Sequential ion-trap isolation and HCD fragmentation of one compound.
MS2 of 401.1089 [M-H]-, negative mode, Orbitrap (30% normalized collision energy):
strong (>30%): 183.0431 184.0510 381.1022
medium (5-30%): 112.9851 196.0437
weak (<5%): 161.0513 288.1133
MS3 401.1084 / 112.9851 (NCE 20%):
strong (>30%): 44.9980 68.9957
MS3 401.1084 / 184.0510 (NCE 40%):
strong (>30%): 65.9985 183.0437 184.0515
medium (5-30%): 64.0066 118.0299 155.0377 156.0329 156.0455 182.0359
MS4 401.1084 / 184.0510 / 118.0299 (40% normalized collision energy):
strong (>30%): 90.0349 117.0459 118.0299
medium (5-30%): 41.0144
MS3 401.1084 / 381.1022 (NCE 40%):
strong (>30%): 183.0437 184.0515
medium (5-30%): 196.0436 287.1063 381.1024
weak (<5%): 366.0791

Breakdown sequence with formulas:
C19H18FN4O3S-, minus C9H12FNO2S gives C10H6N3O-
C19H18FN4O3S-, minus FH gives C19H17N4O3S-
Chemical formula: C19H19FN4O3S. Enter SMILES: CNS(=O)(=O)c1cccc(C(C)NC(=O)c2cn[nH]c2-c2ccccc2F)c1.
